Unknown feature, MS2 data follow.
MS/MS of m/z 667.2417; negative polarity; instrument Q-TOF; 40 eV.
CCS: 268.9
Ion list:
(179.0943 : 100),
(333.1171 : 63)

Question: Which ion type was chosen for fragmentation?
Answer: [2M-H]-
Question: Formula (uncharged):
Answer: C16H16F2N4O2
Question: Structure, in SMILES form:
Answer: Nc1nc(O)cc(C2CCN(C(=O)Cc3cc(F)ccc3F)C2)n1
